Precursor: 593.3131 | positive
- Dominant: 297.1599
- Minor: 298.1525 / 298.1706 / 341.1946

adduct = [2M+H]+
formula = C18H20N2O2
instrument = Bruker timsTOF Pro 2
collision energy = 20 eV
ccs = 250.9
